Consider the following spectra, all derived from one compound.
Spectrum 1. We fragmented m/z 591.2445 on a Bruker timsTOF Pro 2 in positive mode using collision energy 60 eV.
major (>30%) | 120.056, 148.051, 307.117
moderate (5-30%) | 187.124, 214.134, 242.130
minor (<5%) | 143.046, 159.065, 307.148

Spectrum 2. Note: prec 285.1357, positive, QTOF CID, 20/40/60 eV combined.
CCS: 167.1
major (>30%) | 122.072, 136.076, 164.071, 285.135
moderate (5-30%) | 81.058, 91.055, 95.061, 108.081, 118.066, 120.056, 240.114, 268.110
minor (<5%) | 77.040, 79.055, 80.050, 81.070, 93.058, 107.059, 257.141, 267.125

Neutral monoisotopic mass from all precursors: 284.1276 from 591.2445 as [2M+Na]+; 284.1284 from 285.1357 as [M+H]+.
FORMULA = C15H16N4O2
FRAGMENTS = from the [M+H]+ precursor, 268.110 C15H14N3O2+; 136.076 C8H10NO+; 122.072 C6H8N3+; 118.066 C8H8N+; 81.058 C5H7N+
SMILES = C1CCCc2c(-c3nc(-c4ccn(C)c4)no3)noc2C1
